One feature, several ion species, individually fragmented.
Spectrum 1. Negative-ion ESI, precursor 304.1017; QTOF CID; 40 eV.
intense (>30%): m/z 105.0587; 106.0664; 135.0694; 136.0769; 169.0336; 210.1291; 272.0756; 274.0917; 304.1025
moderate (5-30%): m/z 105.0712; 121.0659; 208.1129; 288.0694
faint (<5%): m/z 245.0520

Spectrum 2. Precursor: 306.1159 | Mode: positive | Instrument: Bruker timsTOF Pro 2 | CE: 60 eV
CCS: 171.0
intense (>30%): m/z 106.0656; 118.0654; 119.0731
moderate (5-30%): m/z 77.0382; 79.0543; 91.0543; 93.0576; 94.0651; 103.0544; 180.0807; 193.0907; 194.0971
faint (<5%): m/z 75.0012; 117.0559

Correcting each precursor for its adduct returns 305.1090 from 304.1017 as [M-H]-; 305.1086 from 306.1159 as [M+H]+.
Based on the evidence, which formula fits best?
C16H19NO3S
Product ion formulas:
from the [M-H]- precursor, 274.0917 C15H16NO2S-, 272.0756 C15H14NO2S-, 169.0336 C8H9O2S-, 135.0694 C8H9NO-, 106.0664 C7H8N-
Proposed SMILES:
CCc1cccc(S(=O)(=O)Nc2cccc(CCO)c2)c1
